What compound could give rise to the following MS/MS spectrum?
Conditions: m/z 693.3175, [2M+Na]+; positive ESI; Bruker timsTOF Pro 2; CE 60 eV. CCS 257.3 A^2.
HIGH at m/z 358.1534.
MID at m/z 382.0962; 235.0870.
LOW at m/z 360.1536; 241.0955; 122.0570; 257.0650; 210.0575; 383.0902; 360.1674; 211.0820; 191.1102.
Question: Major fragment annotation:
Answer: 358.1534 C20H21N3NaO2+, 235.0870 C15H11N2O+
Question: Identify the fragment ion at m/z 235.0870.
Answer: C15H11N2O+
Question: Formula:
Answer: C20H21N3O2
Question: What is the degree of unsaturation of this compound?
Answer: 12
Question: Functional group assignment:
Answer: amide; alcohol; aniline nitrogen; nitrile; benzene ring; pyrrolidine
Question: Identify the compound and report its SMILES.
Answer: N#Cc1ccccc1CNc1ccccc1C(=O)N1CCCC1CO
